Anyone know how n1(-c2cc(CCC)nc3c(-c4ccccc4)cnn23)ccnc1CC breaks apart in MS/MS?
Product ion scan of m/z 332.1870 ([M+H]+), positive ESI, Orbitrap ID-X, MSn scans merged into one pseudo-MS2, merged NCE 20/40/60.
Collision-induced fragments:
high (above 30% of base peak): 332.1868 [C20H22N5+]
mid (5-30%): 63.0228,82.0524 [C4H6N2+],89.0385,97.0758 [C5H9N2+],116.0493,143.0602 [C9H7N2+],167.0603,207.0791 [C13H9N3+]
low (below 5%): 67.0538,140.0493,142.0524 [C9H6N2+],179.0604 [C12H7N2+],206.0713 [C13H8N3+],208.0869 [C13H10N3+],221.0948 [C14H11N3+],248.1059,276.1372,277.1452,303.1482 [C18H17N5+]
